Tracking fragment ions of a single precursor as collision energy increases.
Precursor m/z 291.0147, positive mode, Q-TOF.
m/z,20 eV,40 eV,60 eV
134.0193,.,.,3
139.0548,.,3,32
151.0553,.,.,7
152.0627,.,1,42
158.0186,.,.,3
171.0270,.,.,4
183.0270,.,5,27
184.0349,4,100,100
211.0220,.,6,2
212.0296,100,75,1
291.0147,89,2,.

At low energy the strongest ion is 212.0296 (C13H8OS+), but at high energy 184.0349 (C12H8S+) outgrows it.
adduct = [M+H-H2O]+
fragments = 212.0296 C13H8OS+, 184.0349 C12H8S+, 183.0270 C12H7S+
formula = C14H12O4S2
smiles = c1(Sc2ccccc2C(=O)O)ccc(S(C)(=O)=O)cc1
